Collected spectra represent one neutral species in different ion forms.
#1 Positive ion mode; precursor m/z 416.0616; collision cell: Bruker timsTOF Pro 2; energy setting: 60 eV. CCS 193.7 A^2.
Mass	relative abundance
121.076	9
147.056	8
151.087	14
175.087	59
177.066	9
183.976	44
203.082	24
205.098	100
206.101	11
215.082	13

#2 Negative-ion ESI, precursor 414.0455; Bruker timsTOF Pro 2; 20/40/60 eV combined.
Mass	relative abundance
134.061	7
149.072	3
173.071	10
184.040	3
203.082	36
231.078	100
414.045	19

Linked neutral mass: 415.0543 from 416.0616 as [M+H]+; 415.0528 from 414.0455 as [M-H]-
1. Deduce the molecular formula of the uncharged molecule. C19H18BrN3O3
2. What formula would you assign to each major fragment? from the [M+H]+ precursor, 205.098 C11H13N2O2+; 203.082 C11H11N2O2+; 183.976 C7H7BrN+; 175.087 C10H11N2O+; 151.087 C8H11N2O+
3. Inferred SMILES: O=C(Nc1cnc2c(c1)COCC2)C1CC(=O)N(c2cccc(Br)c2)C1
